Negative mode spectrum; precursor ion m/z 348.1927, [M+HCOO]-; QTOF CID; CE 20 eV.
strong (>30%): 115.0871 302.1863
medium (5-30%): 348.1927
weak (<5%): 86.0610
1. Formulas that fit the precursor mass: C17H25N3O2 (-0.6 ppm), C12H25F4N3O (+3.7 ppm), C10H22FN9O (+4.5 ppm); 10 CHNOPSFCl formulas within 10 ppm
2. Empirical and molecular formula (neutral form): C17H25N3O2
3. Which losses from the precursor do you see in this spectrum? CH2O2 (formic acid from the adduct) to 302.1863
4. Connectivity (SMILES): CC(C)(CNC(=O)NC1CCCCc2ccccc21)C(N)=O
